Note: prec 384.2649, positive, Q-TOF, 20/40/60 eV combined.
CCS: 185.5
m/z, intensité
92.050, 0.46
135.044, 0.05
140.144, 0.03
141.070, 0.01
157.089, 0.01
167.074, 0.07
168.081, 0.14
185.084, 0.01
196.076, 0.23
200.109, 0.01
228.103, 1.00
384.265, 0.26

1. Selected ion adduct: [M+H]+
2. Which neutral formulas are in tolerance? C15H35ClFN7O (+0.2 ppm), C23H33N3O2 (+0.9 ppm), C15H37N5O4S (+2.6 ppm), C16H30FN9O (+4.9 ppm), C15H34FN5O5 (+8.4 ppm); 32 CHNOPSFCl formulas within 10 ppm
3. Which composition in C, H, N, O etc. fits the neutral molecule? C23H33N3O2
4. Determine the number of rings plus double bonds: 9
5. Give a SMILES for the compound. COc1cc(CNC2CC(C)(C)NC(C)(C)C2)ccc1OCc1ccncc1
6. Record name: N-({3-methoxy-4-[(pyridin-4-yl)methoxy]phenyl}methyl)-2,2,6,6-tetramethylpiperidin-4-amine
